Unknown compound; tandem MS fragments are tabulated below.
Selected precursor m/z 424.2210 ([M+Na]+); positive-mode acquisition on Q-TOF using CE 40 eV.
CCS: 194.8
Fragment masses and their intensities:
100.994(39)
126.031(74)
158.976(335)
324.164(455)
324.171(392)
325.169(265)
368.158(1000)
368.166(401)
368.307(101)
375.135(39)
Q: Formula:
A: C22H31N3O4
Q: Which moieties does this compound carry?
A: amide, methoxy, carbamate, benzene ring, indole, piperidine
Q: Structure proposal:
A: c1cc2c(ccn2CC(=O)N2CCC(NC(=O)OC(C)(C)C)CC2C)cc1OC
